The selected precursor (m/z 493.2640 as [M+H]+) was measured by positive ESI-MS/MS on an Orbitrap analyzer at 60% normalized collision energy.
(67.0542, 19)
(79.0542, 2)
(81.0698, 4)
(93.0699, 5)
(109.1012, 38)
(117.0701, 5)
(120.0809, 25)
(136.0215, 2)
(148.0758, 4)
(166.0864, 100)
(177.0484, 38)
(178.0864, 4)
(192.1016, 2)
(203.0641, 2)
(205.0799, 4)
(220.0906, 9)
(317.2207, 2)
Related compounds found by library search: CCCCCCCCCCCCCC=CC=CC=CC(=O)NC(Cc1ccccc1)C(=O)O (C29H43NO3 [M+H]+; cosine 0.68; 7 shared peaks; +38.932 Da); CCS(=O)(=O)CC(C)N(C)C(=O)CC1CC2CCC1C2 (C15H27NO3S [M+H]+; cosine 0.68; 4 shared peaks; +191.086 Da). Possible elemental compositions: C28H36N4O2S (+1.7 ppm), C20H32N10O5 (+2.1 ppm), C17H36ClF3N8O3 (+3.3 ppm); 98 CHNOPSFCl formulas within 5 ppm. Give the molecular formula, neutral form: C28H36N4O2S. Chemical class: Diazinanes / Piperazines. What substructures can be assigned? imide; tertiary amine; benzene ring; piperazine. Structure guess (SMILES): O=C1C2C3CCC(C3)C2C(=O)N1CC1CCCCC1CN1CCN(c2nsc3ccccc23)CC1. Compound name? Lurasidone.
